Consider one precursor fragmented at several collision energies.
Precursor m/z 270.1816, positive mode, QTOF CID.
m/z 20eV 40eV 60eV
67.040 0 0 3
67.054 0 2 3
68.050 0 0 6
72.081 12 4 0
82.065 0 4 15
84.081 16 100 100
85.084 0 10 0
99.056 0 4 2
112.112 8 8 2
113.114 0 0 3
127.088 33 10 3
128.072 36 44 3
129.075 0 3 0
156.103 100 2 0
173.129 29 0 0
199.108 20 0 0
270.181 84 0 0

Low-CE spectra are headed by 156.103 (C8H14NO2+); high-CE spectra are headed by 84.081 (C5H10N+).
{"adduct": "[M+H]+", "formula": "C13H23N3O3", "smiles": "CCOC(=O)N1CCC(NC(=O)NCC2CC2)CC1", "name": "ethyl 4-{[(cyclopropylmethyl)carbamoyl]amino}piperidine-1-carboxylate"}
